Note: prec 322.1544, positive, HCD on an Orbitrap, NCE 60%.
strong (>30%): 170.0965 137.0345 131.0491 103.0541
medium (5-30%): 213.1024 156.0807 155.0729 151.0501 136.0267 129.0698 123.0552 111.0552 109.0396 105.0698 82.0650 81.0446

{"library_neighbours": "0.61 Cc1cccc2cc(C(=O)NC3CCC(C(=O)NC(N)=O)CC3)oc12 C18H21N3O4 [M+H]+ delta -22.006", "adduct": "[M+H]+", "formula": "C19H19N3O2", "fragments": "137.0345 C6H5N2O2+, 131.0491 C9H7O+, 103.0541 C8H7+", "name": "N-(2-methoxypyridin-3-yl)-3-phenyl-3-(1H-pyrrol-1-yl)propanamide", "smiles": "COc1ncccc1NC(=O)CC(c1ccccc1)n1cccc1"}
